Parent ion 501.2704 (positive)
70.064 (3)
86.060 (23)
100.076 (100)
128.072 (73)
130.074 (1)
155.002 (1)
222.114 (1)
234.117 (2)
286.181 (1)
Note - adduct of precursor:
[2M+H]+
Write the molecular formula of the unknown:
C13H18N2O3
How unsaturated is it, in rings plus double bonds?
6
Enter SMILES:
NCc1ccc(OCC(=O)N2CCOCC2)cc1
Exam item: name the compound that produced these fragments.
2-[4-(aminomethyl)phenoxy]-1-(morpholin-4-yl)ethan-1-one
MS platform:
Bruker timsTOF Pro 2
Energy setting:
60 eV
Collision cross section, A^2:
220.1
